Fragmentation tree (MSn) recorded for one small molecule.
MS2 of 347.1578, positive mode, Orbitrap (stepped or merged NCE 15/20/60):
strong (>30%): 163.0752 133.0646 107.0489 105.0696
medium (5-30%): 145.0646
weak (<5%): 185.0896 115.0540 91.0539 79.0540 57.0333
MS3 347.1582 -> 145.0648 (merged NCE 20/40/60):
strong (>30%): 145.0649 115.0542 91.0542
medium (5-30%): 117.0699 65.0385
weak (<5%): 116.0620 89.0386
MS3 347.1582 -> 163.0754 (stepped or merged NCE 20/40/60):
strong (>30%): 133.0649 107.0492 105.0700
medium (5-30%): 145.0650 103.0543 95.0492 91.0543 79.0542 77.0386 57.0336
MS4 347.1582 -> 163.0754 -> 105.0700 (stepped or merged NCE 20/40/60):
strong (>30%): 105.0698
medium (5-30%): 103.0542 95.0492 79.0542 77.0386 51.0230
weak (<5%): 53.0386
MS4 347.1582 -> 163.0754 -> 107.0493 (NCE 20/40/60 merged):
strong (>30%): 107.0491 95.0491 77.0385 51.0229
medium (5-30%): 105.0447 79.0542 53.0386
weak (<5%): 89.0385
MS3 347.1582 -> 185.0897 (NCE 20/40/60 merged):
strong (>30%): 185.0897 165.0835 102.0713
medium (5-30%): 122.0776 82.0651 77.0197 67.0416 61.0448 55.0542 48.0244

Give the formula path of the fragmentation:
C16H22F3N2O3+ -(C6H13F3N2O2)-> C10H9O+
C16H22F3N2O3+ -(C6H11F3N2O)-> C10H11O2+ -(C2H2O2)-> C8H9+
C16H22F3N2O3+ -(C6H11F3N2O)-> C10H11O2+ -(C3H4O)-> C7H7O+
C16H22F3N2O3+ -(C10H10O2)-> C6H12F3N2O+
Q: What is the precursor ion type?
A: [M+H]+
Q: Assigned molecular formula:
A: C16H21F3N2O3
Q: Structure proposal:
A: C(=O)(NC1c2ccccc2OCC1CO)NC(C(C)C)C(F)(F)F
